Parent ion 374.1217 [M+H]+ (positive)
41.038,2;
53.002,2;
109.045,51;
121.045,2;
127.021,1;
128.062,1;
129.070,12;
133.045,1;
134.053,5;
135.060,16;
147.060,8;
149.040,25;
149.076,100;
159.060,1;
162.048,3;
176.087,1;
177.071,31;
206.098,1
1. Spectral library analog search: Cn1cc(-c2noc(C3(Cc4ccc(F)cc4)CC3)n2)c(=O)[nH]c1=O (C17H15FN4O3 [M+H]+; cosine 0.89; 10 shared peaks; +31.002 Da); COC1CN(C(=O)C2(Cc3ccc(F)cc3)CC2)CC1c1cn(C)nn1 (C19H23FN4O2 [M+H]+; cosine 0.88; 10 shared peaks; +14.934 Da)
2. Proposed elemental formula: C20H20FNO3S
3. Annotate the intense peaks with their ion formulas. 177.071 C11H10FO+, 149.076 C10H10F+, 149.040 C9H6FO+, 147.060 C10H8F+, 135.060 C9H8F+, 134.053 C9H7F+, 129.070 C10H9+, 109.045 C7H6F+
4. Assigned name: Prasugrel
5. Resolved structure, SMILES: CC(=O)Oc1cc2c(s1)CCN(C(C(=O)C1CC1)c1ccccc1F)C2
6. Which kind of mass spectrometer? Orbitrap ID-X
7. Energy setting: NCE 60%
